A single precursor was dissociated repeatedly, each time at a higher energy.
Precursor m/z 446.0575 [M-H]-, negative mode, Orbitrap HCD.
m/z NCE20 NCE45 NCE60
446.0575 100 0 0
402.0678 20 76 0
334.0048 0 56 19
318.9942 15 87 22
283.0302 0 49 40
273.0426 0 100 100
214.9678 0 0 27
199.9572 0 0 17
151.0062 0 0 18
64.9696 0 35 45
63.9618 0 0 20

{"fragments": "402.0678 C19H17ClN3O3S-; 334.0048 C14H9ClN3O3S-; 318.9942 C14H8ClN2O3S-; 214.9678 C7H4ClN2O2S-; 199.9572 C7H3ClNO2S-; 151.0062 C7H4ClN2-; 64.9696 HO2S-; 63.9618 O2S-", "formula": "C20H18ClN3O5S", "smiles": "O=C(O)C1CCN(S(=O)(=O)c2ccc(Cl)c(-c3nnc(-c4ccccc4)o3)c2)CC1", "name": "1-[4-CHLORO-3-(5-PHENYL-1,3,4-OXADIAZOL-2-YL)BENZENESULFONYL]PIPERIDINE-4-CARBOXYLIC ACID"}
